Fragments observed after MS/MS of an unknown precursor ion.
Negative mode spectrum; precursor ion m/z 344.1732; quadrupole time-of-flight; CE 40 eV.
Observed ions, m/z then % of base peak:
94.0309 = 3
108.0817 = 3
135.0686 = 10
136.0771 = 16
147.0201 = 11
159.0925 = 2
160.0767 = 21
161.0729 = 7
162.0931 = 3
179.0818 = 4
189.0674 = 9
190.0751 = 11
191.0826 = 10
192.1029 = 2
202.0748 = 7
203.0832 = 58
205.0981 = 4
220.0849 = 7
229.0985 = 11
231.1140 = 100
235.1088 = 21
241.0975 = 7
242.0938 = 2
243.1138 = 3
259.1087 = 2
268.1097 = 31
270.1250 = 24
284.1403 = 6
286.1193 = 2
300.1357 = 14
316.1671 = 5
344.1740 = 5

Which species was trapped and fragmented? [M-H]-. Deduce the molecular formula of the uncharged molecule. C17H23N5O3. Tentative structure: COC1CN(C(=O)c2cc(O)nc(C(C)C)c2)CC1c1cn(C)nn1.
